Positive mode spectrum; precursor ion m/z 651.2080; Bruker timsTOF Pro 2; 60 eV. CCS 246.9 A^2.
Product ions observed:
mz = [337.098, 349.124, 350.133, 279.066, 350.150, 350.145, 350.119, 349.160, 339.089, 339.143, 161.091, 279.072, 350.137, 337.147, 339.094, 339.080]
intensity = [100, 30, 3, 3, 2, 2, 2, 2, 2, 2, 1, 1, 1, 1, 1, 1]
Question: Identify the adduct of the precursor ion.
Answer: [2M+Na]+
Question: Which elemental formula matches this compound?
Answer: C17H18N2O2S
Question: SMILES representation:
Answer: c1(SCC(N)=O)ccccc1C(=O)N(C)c1cccc(C)c1
